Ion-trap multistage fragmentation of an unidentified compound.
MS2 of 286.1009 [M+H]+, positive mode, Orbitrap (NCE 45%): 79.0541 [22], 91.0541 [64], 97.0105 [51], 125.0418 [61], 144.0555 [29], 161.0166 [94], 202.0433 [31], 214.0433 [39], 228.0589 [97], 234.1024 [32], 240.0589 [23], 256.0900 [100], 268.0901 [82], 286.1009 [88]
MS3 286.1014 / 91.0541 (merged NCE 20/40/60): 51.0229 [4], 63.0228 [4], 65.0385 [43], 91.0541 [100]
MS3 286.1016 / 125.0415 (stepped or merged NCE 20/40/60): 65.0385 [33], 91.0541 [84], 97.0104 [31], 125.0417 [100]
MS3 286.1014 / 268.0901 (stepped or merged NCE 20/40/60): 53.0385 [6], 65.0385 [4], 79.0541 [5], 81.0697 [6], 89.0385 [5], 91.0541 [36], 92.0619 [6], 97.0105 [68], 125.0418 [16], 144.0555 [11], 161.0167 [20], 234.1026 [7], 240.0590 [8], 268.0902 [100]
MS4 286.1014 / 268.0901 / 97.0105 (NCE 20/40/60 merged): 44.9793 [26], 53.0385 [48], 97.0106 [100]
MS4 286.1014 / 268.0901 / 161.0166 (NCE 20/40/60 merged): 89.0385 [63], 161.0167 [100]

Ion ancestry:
C15H16N3OS+, minus H2O gives C15H14N3S+
formula: C15H15N3OS
smiles: c1ccc2c(-c3nc(C4CCOCC4)cs3)n[nH]c2c1
